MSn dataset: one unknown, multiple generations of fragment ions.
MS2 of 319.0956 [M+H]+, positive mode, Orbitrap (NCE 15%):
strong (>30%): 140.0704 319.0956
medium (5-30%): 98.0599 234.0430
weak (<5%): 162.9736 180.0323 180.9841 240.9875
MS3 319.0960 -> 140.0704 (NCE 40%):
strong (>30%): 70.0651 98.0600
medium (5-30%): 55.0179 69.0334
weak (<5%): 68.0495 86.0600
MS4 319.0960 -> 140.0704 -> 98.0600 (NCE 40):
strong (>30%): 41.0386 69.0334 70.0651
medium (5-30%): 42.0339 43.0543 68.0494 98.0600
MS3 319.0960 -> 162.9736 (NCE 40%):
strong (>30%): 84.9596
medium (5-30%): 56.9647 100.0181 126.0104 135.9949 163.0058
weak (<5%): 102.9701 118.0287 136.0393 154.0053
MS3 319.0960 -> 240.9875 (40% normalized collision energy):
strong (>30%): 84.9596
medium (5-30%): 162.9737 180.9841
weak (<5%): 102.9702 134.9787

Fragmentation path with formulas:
C15H16ClN4O2+ -(C8H6ClN3)-> C7H10NO2+ -(C2H2O)-> C5H8NO+
Top-ranked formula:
C15H15ClN4O2
Structure, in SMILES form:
O=C(CCN1CCCC1=O)Nc1ccc2cc(Cl)cnc2n1
